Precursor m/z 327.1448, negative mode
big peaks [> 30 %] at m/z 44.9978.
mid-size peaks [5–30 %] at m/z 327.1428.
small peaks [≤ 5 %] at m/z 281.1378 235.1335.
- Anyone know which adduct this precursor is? [M+HCOO]-
- what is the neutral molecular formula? C15H22O5
- Assign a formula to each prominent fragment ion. 44.9978 CHO2-
- Identify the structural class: Organoheterocyclic compounds > Naphthofurans
- Give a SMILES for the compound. CC1(C)C(O)CCC2(C)C1C(O)C=C1COC(=O)C12O
- Which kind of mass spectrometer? Orbitrap ID-X
- Which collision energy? stepped or merged NCE 15/20/60
